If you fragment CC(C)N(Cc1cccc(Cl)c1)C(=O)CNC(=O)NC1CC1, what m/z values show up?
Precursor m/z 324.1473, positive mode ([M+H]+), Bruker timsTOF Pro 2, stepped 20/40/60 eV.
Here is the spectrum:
+++, above 30% of base peak: m/z 125.016 241.111
++, 5-30%: m/z 89.039 154.042 184.089 267.089
+, below 5%: m/z 141.067
